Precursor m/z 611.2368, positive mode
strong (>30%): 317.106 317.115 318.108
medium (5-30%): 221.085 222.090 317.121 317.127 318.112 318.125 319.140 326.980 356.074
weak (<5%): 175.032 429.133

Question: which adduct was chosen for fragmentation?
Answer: [2M+Na]+
Question: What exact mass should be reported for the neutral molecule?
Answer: 294.1229
Question: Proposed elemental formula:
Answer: C15H14N6O
Question: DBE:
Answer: 12
Question: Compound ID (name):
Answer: 6-methyl-N-[3-(5-methyl-1H-1,2,3,4-tetrazol-1-yl)phenyl]pyridine-2-carboxamide
Question: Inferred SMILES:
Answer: Cc1cccc(C(=O)Nc2cccc(-n3nnnc3C)c2)n1
Question: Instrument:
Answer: Bruker timsTOF Pro 2
Question: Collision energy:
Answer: 40 eV
Question: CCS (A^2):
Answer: 249.8
